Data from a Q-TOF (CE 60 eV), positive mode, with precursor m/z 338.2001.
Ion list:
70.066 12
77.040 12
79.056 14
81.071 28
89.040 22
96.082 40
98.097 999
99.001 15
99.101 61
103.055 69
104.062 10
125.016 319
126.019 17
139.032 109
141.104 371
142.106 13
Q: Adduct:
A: [M+H]+
Q: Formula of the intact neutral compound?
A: C18H28ClN3O
Q: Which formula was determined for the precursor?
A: C18H29ClN3O+
Q: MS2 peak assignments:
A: 141.104 C7H13N2O+; 125.016 C7H6Cl+; 98.097 C6H12N+
Q: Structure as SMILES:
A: CC(C)(CNC(=O)NCC1CCNCC1)Cc1cccc(Cl)c1
